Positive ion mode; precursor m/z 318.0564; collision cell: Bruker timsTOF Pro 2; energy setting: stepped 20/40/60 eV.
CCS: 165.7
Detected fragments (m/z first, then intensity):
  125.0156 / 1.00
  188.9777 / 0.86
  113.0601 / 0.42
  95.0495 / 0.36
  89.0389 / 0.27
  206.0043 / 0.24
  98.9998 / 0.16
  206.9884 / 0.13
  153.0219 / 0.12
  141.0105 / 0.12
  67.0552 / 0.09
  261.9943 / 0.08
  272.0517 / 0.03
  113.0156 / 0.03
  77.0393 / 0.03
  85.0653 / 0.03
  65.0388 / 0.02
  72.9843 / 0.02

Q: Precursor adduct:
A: [M+H]+
Q: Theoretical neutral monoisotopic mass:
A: 317.0489
Q: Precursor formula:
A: C13H17ClNO4S+
Q: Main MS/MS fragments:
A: 188.9777 C7H6ClO2S+, 125.0156 C7H6Cl+, 113.0601 C6H9O2+
Q: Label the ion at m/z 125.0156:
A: C7H6Cl+
Q: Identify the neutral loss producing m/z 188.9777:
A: C6H11NO2
Q: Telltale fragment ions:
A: 125.0156 = chlorobenzyl; 77.0393 = phenyl
Q: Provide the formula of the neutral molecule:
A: C13H16ClNO4S
Q: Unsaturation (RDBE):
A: 6
Q: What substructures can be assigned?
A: carboxylic acid, sulfonamide, benzene ring, aryl chloride
Q: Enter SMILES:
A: C=C(C)CC(NS(=O)(=O)c1ccc(C)cc1Cl)C(=O)O
